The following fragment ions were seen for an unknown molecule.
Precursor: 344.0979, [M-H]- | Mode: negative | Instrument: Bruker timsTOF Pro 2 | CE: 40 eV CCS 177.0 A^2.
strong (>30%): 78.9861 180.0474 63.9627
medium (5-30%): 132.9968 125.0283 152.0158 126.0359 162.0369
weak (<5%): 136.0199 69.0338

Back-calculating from [M-H]-, 344.0979 + 1.0073 yields a neutral mass of 345.1052 Da.
Note: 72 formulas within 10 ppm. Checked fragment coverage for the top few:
C15H20FNO5S +1.6 ppm, 100%
C11H25ClN3O3PS +2.6 ppm, 95%
C11H19N7O2S2 +2.9 ppm, 94%
C18H19NO4S +4.9 ppm, 100%
The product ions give C15H20FNO5S and C18H19NO4S the same support; formula: C15H20FNO5S (+1.6 ppm, RDBE 6).
Candidate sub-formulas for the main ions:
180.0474 C9H7FNO2-, loss of C6H12O3S
152.0158 C7H3FNO2-, loss of C8H16O3S
132.9968 C4H5O3S-, loss of C11H14FNO2
78.9861 CH3O2S-, loss of C14H16FNO3
63.9627 O2S-, loss of C15H19FNO3
Substructure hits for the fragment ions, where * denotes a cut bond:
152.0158 *Oc1ccc(F)cc1NC(*)=O
132.9968 *C(=O)CCS(C)(=O)=O
78.9861 *S(C)(=O)=O
ID: CS(=O)(=O)CCC(=O)Nc1cc(F)ccc1OCC1CCCO1  FORMULA: C15H20FNO5S
